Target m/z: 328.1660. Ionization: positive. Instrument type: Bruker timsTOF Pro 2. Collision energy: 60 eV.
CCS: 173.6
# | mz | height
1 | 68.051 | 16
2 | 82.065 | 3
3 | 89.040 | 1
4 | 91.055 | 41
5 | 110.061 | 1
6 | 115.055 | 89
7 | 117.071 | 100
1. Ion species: [M+H]+
2. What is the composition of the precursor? C18H22N3O3+
3. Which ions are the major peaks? 117.071 C9H9+, 115.055 C9H7+, 91.055 C7H7+
4. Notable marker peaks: 91.055 = benzyl/tropylium
5. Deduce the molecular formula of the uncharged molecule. C18H21N3O3
6. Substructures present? amide; benzene ring
7. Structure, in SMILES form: c1(C)noc(C)c1CN(C)C(=O)C(=O)NC1CCc2ccccc21
